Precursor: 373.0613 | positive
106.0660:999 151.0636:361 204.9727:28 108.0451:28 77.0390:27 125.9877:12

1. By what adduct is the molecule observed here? [M+NH4]+
2. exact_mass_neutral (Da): 355.0281
3. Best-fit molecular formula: C15H14ClNO5S
4. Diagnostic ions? 77.0390 = phenyl
5. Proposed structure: c1cc(NS(=O)(=O)c2ccc(Cl)c(OC)c2)ccc1CC(=O)O
6. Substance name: 2-[4-(4-chloro-3-methoxybenzenesulfonamido)phenyl]acetic acid
7. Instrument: Bruker timsTOF Pro 2
8. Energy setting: stepped 20/40/60 eV
9. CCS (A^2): 186.5
